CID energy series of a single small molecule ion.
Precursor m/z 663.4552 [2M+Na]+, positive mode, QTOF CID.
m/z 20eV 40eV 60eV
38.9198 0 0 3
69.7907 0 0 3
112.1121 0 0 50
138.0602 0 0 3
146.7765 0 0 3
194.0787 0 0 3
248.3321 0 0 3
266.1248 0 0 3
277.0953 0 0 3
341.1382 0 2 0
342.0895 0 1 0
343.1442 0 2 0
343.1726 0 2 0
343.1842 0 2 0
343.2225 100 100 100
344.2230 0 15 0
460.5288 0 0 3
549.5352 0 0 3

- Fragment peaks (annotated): 343.2225 C16H28N6NaO+, 112.1121 C7H14N+
- Give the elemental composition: C16H28N6O
- Predicted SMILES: CCN1CCCC1CN(CCN(C)C)C(=O)c1cncnc1N
